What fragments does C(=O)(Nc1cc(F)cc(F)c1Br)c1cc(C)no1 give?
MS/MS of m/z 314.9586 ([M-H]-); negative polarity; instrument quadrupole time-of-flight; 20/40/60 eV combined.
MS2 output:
SHORT: 235.0325 [C11H5F2N2O2-] | MEDIUM: 205.9424 [C6H3BrF2N-], 231.9217 [C7HBrF2NO-] | TALL: 78.9181 [Br-], 229.9422, 314.9586 [C11H6BrF2N2O2-]
CCS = 153.5
